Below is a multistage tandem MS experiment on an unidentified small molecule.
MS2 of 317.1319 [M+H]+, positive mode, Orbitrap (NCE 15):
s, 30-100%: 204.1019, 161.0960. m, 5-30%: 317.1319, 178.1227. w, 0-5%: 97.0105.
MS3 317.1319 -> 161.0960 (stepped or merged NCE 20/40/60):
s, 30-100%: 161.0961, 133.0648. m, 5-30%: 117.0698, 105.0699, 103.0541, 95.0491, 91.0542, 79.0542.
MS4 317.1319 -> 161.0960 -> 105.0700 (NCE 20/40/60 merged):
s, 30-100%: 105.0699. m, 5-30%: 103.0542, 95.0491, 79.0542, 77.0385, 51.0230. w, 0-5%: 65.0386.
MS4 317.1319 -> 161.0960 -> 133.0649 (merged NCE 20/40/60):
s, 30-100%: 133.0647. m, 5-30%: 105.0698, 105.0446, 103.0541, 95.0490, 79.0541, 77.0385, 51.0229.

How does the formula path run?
C17H21N2O2S+ -(C6H8N2OS)-> C11H13O+ -(C3H4O)-> C8H9+
C17H21N2O2S+ -(C6H8N2OS)-> C11H13O+ -(C2H4)-> C9H9O+
Predicted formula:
C17H20N2O2S
Q: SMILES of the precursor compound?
CC(Cc1ccc2c(c1)CCO2)NC(=O)NCc1cccs1
